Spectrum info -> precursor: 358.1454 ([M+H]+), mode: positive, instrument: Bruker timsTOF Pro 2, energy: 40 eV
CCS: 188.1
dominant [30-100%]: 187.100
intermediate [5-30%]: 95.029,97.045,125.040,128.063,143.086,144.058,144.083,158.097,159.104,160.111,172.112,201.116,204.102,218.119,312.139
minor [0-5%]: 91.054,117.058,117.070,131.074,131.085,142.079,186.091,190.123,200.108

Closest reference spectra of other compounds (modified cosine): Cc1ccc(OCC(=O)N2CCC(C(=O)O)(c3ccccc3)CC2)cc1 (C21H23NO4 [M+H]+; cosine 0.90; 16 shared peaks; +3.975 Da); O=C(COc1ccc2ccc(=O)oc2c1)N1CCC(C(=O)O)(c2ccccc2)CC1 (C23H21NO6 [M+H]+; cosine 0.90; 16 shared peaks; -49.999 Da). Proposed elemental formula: C20H20FNO4. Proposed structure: O=C(COc1ccc(F)cc1)N1CCC(C(=O)O)(c2ccccc2)CC1.
